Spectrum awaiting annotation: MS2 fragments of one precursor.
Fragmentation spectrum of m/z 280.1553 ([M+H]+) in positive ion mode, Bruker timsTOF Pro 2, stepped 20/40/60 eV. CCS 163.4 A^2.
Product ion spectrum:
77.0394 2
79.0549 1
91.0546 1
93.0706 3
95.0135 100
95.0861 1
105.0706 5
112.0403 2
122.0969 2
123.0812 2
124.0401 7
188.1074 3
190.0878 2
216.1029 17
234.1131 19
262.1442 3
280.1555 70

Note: [M+H]+ assumed; M = 280.1553 - 1.0073 = 279.1480 Da.
Even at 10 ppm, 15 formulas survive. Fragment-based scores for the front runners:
C8H21N7O2S +1.0 ppm, 31%
C15H21NO4 +3.5 ppm, 90%
C13H18FN5O -5.4 ppm, 22%
C9H22N5O3P +7.2 ppm, 32%
C8H18FN7O3 +9.0 ppm, 32%
The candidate C15H21NO4 wins on explained fragment intensity; error +3.5 ppm, RDBE 6.
The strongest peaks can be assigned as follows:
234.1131 C13H16NO3+, loss of ethanol (C2H6O)
216.1029 C13H14NO2+, loss of C2H8O2
124.0401 C6H6NO2+, loss of C9H16O2
105.0706 C8H9+, loss of C7H13NO4
95.0135 C5H3O2+, loss of C10H19NO2
Each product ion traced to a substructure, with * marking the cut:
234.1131 *C1CC(O)C12CCN(C(=O)c1ccco1)CC2
216.1029 *C1CC(*)C12CCN(C(=O)c1ccco1)CC2
95.0135 *C(=O)c1ccco1
In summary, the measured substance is CCOC1CC(O)C12CCN(C(=O)c1ccco1)CC2, of composition C15H21NO4.
